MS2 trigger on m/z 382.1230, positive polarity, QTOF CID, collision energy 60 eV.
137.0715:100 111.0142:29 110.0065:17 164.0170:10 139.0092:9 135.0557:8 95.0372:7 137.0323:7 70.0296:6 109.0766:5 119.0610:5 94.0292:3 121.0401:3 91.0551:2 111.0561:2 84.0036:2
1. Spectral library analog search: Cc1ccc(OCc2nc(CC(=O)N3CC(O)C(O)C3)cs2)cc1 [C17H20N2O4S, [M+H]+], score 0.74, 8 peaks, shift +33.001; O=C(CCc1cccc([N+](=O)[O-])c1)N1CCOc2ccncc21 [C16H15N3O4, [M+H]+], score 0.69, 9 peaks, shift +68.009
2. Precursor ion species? [M+H]+
3. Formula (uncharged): C20H19N3O3S
4. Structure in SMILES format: c1cc2c(cn1)N(C(=O)Cc1csc(COc3ccc(C)cc3)n1)CCO2
5. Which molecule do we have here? 2-{2-[(4-methylphenoxy)methyl]-1,3-thiazol-4-yl}-1-{2H,3H,4H-pyrido[4,3-b][1,4]oxazin-4-yl}ethan-1-one
